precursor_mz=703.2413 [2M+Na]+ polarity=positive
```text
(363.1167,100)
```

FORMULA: C16H21FN2O3S
PRECURSOR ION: C32H42F2N4NaO6S2+
SMILES: CC(=O)N(CC1CCCN1S(=O)(=O)c1ccccc1F)C1CC1
INSTRUMENT: Bruker timsTOF Pro 2
COLLISION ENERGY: stepped 20/40/60 eV
CCS: 249.0
